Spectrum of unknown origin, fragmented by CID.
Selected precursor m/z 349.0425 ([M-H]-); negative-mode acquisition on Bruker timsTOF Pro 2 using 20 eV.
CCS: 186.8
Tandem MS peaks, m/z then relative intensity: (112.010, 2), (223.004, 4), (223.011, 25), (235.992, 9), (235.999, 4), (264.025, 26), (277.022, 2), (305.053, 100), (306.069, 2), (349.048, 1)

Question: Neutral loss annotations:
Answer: CO2 (carbon dioxide) to 305.053
Question: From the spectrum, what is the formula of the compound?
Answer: C16H15ClN2O3S
Question: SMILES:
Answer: O=C(O)c1csc(CNC(=O)C2(c3cccc(Cl)c3)CCC2)n1
